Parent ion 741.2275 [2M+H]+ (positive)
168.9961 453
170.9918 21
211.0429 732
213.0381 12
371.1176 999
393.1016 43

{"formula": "C18H18N4O3S", "smiles": "CCCS(=O)(=O)c1ccccc1C(=O)Nc1cccc(-c2nnc[nH]2)c1", "instrument": "Bruker timsTOF Pro 2", "collision_energy": "stepped 20/40/60 eV", "ccs": "253.8"}
